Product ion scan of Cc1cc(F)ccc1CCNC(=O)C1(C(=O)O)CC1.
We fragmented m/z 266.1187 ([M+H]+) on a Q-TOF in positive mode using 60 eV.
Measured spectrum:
MZ        int       annotation
65.038    0.031
83.029    0.059
89.038    0.027     C7H5+
91.054    0.742     C7H7+
95.013    0.026
101.039   0.080     C8H5+
102.047   0.026     C8H6+
109.045   0.243     C7H6F+
111.061   0.034     C7H8F+
115.055   1.000     C9H7+
117.070   0.170     C9H9+
121.045   0.041     C8H6F+
122.053   0.111     C8H7F+
133.046   0.054     C9H6F+
135.062   0.117     C9H8F+
137.076   0.092     C9H10F+
